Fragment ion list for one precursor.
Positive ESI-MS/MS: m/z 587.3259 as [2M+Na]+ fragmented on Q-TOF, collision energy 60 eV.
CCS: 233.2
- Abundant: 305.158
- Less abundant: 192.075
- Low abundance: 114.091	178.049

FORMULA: C13H22N4O3
SMILES: COCCn1ccc(NC(=O)C2CC(OC)CN2C)n1
